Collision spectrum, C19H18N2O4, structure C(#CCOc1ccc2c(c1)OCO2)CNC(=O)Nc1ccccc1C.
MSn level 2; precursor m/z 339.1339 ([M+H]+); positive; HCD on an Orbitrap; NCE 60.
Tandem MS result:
abundant (>30%): 68.049 [C4H6N+]
less abundant (5-30%): 41.038 [C3H5+] / 91.054 [C7H7+] / 103.054 [C8H7+] / 106.065 [C7H8N+] / 107.073 [C7H9N+] / 108.080 [C7H10N+] / 118.065 [C8H8N+] / 131.049 [C9H7O+] / 138.031 [C7H6O3+] / 159.044 [C10H7O2+] / 189.055 [C11H9O3+]
low abundance (<5%): 93.057 [C6H7N+] / 109.064 [C7H9O+] / 134.060 [C8H8NO+] / 143.073 [C10H9N+] / 144.081 [C10H10N+] / 201.103 [C12H13N2O+]
